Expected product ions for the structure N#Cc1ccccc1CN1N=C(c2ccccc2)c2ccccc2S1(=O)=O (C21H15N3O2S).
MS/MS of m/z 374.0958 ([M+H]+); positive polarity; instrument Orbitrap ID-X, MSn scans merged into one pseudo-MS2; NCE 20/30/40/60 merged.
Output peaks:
{"ions": [
  {"mz": 63.023, "intensity": 10},
  {"mz": 89.038, "intensity": 25},
  {"mz": 116.049, "intensity": 41},
  {"mz": 134.060, "intensity": 12},
  {"mz": 139.054, "intensity": 8},
  {"mz": 152.062, "intensity": 17},
  {"mz": 184.034, "intensity": 85},
  {"mz": 185.042, "intensity": 11},
  {"mz": 192.081, "intensity": 16},
  {"mz": 213.037, "intensity": 15},
  {"mz": 229.032, "intensity": 100},
  {"mz": 374.096, "intensity": 32}
]}
